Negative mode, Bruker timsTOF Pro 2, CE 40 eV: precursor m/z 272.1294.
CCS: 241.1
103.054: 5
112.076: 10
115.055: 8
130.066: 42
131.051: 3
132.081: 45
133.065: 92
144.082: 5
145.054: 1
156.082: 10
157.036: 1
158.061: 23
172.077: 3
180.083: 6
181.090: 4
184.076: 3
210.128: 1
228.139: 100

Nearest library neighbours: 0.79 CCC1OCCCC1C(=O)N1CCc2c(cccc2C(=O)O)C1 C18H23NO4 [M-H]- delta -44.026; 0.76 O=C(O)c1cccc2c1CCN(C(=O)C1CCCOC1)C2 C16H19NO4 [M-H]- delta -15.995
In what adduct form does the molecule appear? [M-H]-
Deduce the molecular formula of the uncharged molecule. C16H19NO3
Please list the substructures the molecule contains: carboxylic acid, amide, benzene ring
Structure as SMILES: CCC1(C(=O)N2CCc3c(cccc3C(=O)O)C2)CC1
